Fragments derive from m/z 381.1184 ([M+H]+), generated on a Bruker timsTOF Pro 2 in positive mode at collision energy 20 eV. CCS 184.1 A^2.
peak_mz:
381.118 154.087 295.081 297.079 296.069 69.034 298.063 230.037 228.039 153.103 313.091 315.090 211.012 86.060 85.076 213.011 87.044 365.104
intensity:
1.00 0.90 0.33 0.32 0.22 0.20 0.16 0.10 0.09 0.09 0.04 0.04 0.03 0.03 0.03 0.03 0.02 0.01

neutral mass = 380.1099
precursor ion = C18H26BrN2O2+
formula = C18H25BrN2O2
rdbe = 7
groups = amide; benzene ring; aryl bromide
name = N-[2-(4-bromophenyl)-2-methylpropyl]-4-(cyclopropylformamido)butanamide
smiles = CC(C)(CNC(=O)CCCNC(=O)C1CC1)c1ccc(Br)cc1
